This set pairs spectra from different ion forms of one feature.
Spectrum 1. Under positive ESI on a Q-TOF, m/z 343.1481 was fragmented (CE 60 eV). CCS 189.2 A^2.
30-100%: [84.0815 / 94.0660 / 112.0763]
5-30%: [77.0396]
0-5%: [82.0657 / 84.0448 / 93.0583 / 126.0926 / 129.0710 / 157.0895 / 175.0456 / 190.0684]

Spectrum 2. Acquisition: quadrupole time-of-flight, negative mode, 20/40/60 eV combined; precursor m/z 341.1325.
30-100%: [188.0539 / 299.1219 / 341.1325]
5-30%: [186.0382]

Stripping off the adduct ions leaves 342.1408 from 343.1481 as [M+H]+; 342.1398 from 341.1325 as [M-H]-.
Formula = C19H22N2O2S
Fragments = from the [M+H]+ precursor, 112.0763 C6H10NO+; 94.0660 C6H8N+; 93.0583 C6H7N+; 84.0815 C5H10N+; 77.0396 C6H5+
Smiles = CC(=O)N1CCC(C(=O)Nc2cccc(-c3sccc3C)c2)CC1
Name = 1-acetyl-N-[3-(3-methylthiophen-2-yl)phenyl]piperidine-4-carboxamide
